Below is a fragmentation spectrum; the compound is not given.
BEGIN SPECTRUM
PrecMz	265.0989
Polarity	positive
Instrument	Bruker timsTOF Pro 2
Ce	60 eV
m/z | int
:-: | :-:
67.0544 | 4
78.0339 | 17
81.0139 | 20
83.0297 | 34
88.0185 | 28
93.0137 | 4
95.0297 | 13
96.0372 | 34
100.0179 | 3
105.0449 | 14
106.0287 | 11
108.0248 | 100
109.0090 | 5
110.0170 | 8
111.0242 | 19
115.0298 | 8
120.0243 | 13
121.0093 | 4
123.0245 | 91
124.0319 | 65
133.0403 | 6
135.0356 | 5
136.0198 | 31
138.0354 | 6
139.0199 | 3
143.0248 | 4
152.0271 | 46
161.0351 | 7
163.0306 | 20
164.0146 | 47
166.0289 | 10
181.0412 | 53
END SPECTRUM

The [M+H]+ assignment implies a neutral mass of 265.0989 - 1.0073 = 264.0916 Da.
For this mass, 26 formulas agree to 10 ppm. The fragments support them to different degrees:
C13H13FN2O3 +2.3 ppm, 99%
C9H12N8S +4.0 ppm, 59%
C7H14FN6O2P +6.2 ppm, 88%
C16H12N2O2 +6.6 ppm, 69%
C11H10F2N6 -7.1 ppm, 69%
best_formula=C13H13FN2O3 ppm_error=+2.3 rdbe=8
Formulas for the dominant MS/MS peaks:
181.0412 C8H6FN2O2+, loss of C5H8O
164.0146 C8H3FNO2+, loss of C5H11NO
163.0306 C8H4FN2O+, loss of C5H10O2
161.0351 C8H5N2O2+, loss of C5H9FO
135.0356 C7H4FN2+, loss of C6H10O3
Fragment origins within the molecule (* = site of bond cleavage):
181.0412 *n1ncc2c(O)ccc(F)c2c1=O
163.0306 *c1ccc(F)c2c(=O)n(*)ncc12
161.0351 *c1ccc(O)c2cnn(*)c(=O)c12
With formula C13H13FN2O3, the structure that explains the spectrum is Fc1ccc(O)c2cnn(C3CCCOC3)c(=O)c12.
Can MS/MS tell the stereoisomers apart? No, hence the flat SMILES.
